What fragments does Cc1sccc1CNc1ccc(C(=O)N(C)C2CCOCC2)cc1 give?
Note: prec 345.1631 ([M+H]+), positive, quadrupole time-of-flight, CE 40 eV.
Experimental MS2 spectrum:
M/Z | norm. int. [%] | annotation
111.027 | 100.0 | C6H7S+
120.045 | 35.0 | C7H6NO+
230.064 | 28.5 | C13H12NOS+
